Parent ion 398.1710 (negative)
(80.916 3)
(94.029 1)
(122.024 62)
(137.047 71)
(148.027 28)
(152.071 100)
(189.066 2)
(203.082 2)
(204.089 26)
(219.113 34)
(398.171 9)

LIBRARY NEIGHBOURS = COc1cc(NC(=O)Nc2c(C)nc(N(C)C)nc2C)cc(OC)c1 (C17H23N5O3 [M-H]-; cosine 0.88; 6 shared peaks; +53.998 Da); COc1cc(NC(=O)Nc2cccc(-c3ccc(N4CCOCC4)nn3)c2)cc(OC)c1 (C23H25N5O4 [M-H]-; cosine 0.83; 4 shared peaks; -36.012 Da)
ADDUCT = [M-H]-
NEUTRAL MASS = 399.1794
FORMULA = C21H25N3O5
FRAGMENTS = 219.113 C12H15N2O2-; 152.071 C8H10NO2-; 137.047 C7H7NO2-
SMILES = COc1cccc(NC(=O)Nc2ccc3c(c2)N(C)C(=O)C(C)(C)CO3)c1OC
INSTRUMENT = Orbitrap ID-X
COLLISION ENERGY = stepped or merged NCE 15/20/60
